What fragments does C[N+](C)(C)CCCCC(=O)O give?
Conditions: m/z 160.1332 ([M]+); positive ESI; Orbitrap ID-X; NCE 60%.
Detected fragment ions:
55.0541 / 100% C4H7+; 60.0807 / 37% C3H10N+; 59.0490 / 23% C3H7O+; 44.0494 / 11% C2H6N+; 58.0650 / 10% C3H8N+; 43.0178 / 7% C2H3O+; 83.0490 / 4% C5H7O+; 101.0596 / 3% C5H9O2+
